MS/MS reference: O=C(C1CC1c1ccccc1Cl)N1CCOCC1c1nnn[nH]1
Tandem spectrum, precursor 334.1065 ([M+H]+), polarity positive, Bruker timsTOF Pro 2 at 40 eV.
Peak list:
masses <- c(144.058, 115.055, 179.027, 116.063, 161.016, 143.050, 151.032, 86.061)
heights <- c(999, 99, 89, 70, 64, 57, 37, 25)
ion <- c(NA, "C9H7+", "C10H8ClO+", "C9H8+", "C10H6Cl+", "C10H7O+", "C9H8Cl+", "C4H8NO+")
